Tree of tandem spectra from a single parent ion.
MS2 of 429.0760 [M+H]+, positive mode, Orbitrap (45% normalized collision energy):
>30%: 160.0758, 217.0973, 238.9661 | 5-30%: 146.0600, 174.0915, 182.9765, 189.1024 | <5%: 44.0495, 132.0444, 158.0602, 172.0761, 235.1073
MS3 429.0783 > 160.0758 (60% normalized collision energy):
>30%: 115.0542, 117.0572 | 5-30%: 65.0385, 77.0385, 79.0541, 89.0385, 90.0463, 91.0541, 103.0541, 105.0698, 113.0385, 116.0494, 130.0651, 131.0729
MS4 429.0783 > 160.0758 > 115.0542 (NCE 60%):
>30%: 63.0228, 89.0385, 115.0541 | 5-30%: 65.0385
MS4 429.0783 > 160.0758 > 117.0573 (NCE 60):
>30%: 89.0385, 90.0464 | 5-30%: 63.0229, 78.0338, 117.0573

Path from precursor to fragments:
C22H19Cl2N2O3+ -(C12H9Cl2NO2)-> C10H10NO+ -(CH3NO)-> C9H7+
C22H19Cl2N2O3+ -(C12H9Cl2NO2)-> C10H10NO+ -(C2H3O)-> C8H7N+
Assigned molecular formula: C22H18Cl2N2O3. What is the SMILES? O=C(c1ccc(-c2c(Cl)cccc2Cl)o1)N1CC2CC(C1)c1cccc(=O)n1C2.
